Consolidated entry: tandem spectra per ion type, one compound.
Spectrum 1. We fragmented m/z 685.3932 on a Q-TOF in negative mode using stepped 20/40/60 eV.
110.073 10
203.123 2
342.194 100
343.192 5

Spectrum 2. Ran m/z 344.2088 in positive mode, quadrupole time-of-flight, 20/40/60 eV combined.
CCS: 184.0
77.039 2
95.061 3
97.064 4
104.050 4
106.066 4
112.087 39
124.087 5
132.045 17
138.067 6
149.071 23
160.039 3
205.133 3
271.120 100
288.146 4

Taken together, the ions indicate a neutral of 343.2002 from 685.3932 as [2M-H]-; 343.2015 from 344.2088 as [M+H]+.
Formula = C18H25N5O2
Fragments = from the [M+H]+ precursor, 271.120 C14H15N4O2+; 149.071 C8H9N2O+; 138.067 C6H8N3O+; 132.045 C8H6NO+; 112.087 C5H10N3+
Name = N-tert-butyl-4-({[(1,3-dimethyl-1H-pyrazol-5-yl)carbamoyl]methyl}amino)benzamide
Smiles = Cc1cc(NC(=O)CNc2ccc(C(=O)NC(C)(C)C)cc2)n(C)n1
